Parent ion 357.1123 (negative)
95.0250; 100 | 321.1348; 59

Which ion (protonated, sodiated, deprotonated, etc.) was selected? [M+Cl]-
Which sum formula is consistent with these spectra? C18H18N4O2
From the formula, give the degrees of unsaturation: 12
Translate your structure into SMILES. O=C(c1c[nH]c2ccccc12)N1CCCC(Oc2cccnn2)C1
Which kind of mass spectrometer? Orbitrap ID-X
Which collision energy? merged NCE 15/20/60
